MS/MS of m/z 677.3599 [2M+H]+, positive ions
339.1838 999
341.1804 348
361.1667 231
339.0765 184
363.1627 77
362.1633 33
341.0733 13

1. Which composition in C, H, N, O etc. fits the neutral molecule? C18H27ClN2O2
2. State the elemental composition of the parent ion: C36H55Cl2N4O4+
3. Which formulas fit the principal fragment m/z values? 339.1838 C18H28ClN2O2+
4. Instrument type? Bruker timsTOF Pro 2
5. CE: 20 eV
6. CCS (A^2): 258.2
